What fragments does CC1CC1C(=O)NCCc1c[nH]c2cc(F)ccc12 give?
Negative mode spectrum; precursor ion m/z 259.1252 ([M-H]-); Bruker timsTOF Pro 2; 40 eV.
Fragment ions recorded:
LARGE (above 30% of base peak): m/z 98.060 [C5H8NO-]
MEDIUM (5-30%): m/z 147.047 [C9H6FN-],148.055 [C9H7FN-]
SMALL (below 5%): m/z 259.123 [C15H16FN2O-]
